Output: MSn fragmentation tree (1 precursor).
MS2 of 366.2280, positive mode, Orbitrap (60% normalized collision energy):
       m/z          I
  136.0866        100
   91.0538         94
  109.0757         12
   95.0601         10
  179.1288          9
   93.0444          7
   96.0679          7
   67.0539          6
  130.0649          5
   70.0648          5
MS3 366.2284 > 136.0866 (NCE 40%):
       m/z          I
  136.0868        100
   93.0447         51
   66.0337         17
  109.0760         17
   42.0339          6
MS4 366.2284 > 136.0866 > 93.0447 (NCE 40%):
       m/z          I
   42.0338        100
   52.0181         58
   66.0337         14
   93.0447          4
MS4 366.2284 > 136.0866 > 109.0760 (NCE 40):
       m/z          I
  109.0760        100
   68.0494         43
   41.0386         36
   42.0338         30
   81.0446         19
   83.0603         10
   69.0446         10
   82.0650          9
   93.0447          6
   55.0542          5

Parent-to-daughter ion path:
C21H28N5O+ -(C14H18N2O)-> C7H10N3+ -(C2H5N)-> C5H5N2+
C21H28N5O+ -(C14H18N2O)-> C7H10N3+ -(CHN)-> C6H9N2+
ADDUCT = [M+H]+
FORMULA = C21H27N5O
SMILES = C=CCCC(NC(=O)N1CCN(c2nccnc2C)CC1)c1ccccc1
